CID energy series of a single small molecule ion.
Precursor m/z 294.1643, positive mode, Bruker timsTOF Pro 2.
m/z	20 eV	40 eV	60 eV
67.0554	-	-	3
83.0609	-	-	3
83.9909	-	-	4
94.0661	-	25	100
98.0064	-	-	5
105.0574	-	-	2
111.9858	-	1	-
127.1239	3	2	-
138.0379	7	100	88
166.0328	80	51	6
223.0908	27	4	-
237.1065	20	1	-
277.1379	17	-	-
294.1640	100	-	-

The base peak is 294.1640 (C15H24N3OS+) when the collision energy is low and 94.0661 (C6H8N+) when it is high.
ADDUCT	[M+H]+
FORMULA	C15H23N3OS
SMILES	CCC1CN(C(=O)c2cnc(CC3CC3)s2)CC(C)N1
